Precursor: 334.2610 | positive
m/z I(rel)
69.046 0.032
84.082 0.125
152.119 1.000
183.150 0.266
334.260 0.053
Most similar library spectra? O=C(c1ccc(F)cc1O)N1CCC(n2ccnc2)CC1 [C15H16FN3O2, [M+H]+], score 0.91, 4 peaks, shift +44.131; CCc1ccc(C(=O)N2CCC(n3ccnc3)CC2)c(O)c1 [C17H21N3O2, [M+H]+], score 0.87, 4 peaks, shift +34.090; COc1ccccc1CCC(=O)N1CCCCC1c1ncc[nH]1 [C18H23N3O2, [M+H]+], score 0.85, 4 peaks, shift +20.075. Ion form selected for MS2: [M+H]+. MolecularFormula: C18H31N5O. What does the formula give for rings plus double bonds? 6. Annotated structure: C1CCCN(C(=O)NC2CC(C)(C)NC(C)(C)C2)C1c1ncc[nH]1. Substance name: 2-(1H-imidazol-2-yl)-N-(2,2,6,6-tetramethylpiperidin-4-yl)piperidine-1-carboxamide. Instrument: Bruker timsTOF Pro 2. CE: 20 eV. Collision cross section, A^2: 181.1.
